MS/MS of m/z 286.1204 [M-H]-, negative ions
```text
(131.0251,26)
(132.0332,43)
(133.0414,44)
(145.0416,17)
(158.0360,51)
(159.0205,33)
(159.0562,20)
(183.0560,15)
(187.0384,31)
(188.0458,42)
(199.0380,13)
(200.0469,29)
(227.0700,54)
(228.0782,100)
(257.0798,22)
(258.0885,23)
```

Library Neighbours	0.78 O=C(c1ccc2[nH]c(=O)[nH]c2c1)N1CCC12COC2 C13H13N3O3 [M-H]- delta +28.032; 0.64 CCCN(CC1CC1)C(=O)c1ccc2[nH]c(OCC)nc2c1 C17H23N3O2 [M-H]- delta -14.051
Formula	C15H17N3O3
Groups	amide; benzene ring; imidazole
Smiles	N1(C(=O)c2ccc3[nH]c(OCC)nc3c2)CCC12COC2
Instrument	Bruker timsTOF Pro 2
Collision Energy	40 eV
Ccs	175.1
